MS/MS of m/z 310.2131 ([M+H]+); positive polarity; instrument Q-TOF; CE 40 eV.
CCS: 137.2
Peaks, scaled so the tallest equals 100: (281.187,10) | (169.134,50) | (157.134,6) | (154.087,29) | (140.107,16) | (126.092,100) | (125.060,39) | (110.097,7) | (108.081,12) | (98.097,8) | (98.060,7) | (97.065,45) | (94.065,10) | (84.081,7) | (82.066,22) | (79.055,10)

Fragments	169.134 C9H17N2O+, 154.087 C8H12NO2+, 126.092 C7H12NO+, 125.060 C7H9O2+, 97.065 C6H9O+
Formula	C16H27N3O3
Rdbe	5
Groups	amide, secondary amine, morpholine, pyrrolidine
Smiles	N1CC2(C1)CN(C(=O)C13CNCC1CCOC3)CC(C)(C)O2
